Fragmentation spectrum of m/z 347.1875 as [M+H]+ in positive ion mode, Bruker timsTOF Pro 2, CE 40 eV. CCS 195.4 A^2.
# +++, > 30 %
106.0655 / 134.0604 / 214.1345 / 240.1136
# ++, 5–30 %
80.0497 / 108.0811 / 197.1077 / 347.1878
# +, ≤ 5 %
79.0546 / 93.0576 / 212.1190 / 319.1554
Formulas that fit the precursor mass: C21H22N4O (+2.5 ppm), C12H29Cl2FN6 (-3.6 ppm), C20H26O5 (+6.4 ppm), C19H32Cl2O (-8.1 ppm), C13H29ClF2N4S (+9.5 ppm); 43 CHNOPSFCl formulas within 10 ppm. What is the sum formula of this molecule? C21H22N4O. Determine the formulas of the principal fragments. 240.1136 C14H14N3O+; 214.1345 C13H16N3+; 197.1077 C13H13N2+; 134.0604 C8H8NO+; 108.0811 C7H10N+; 106.0655 C7H8N+; 80.0497 C5H6N+; 79.0546 C6H7+. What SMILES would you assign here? O=C(Nc1cccc(-c2cn3c(n2)CCCC3)c1)c1cc[nH]c1C1CC1.
